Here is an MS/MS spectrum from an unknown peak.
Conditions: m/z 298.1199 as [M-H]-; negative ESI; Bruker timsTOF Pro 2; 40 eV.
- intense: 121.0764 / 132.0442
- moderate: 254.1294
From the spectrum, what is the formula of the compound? C16H17N3O3. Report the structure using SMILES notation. c1cccc(NC(=O)c2cc(C3CC3)n(C)n2)c1CC(=O)O.
